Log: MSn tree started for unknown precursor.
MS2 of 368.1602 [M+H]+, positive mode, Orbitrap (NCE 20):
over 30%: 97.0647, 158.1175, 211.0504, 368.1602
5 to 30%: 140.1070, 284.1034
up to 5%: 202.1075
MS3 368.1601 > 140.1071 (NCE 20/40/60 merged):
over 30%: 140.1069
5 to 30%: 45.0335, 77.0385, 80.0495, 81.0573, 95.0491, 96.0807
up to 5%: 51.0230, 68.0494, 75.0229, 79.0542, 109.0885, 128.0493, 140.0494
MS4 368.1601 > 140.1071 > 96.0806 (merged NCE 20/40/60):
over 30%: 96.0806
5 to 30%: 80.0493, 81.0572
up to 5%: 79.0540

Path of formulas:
C20H22N3O4+ -(C12H8N2O3)-> C8H14NO+ -(C2H4O)-> C6H10N+
Q: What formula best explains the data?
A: C20H21N3O4
Q: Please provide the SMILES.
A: O=C(c1cn[nH]c1-c1cc2ccccc2o1)N1CCOC2(CCCOC2)C1
